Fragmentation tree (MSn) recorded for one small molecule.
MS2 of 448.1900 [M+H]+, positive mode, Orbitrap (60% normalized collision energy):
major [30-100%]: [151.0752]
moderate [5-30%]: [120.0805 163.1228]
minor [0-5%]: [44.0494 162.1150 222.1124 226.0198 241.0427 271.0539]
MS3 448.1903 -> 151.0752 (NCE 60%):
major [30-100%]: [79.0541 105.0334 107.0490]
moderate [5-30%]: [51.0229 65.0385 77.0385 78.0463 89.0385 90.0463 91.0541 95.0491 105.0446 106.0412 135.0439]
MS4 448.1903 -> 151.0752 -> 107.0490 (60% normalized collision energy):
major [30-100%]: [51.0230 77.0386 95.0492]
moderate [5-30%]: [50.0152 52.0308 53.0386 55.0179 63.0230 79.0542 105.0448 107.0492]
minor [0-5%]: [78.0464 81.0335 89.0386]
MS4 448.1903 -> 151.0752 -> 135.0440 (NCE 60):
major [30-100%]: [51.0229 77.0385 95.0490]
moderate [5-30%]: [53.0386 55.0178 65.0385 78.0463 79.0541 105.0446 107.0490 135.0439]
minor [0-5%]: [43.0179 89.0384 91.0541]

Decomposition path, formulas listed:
C22H30N3O5S+ -(C13H19N3O3S)-> C9H11O2+ -(C2H4O)-> C7H7O+
C22H30N3O5S+ -(C13H19N3O3S)-> C9H11O2+ -(CH4)-> C8H7O2+
Formula: C22H29N3O5S
Smiles: COc1ccc(CC(=O)NCCS(=O)(=O)N2CCN(c3ccccc3)CC2)cc1OC
